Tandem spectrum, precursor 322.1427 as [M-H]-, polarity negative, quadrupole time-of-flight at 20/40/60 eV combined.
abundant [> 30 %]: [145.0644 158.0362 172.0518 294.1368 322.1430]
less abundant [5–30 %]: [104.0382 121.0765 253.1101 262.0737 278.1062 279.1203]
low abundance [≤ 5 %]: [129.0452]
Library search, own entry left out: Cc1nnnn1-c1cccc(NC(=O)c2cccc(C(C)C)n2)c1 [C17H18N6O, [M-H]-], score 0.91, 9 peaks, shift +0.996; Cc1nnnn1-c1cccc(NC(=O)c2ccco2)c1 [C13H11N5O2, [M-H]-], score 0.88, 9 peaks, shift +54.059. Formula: C16H17N7O. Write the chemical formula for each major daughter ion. 262.0737 C14H8N5O-; 121.0765 C7H9N2-; 104.0382 C6H4N2-. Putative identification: 6-(dimethylamino)-N-[3-(5-methyl-1H-1,2,3,4-tetrazol-1-yl)phenyl]pyridine-3-carboxamide. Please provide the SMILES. Cc1nnnn1-c1cccc(NC(=O)c2ccc(N(C)C)nc2)c1.
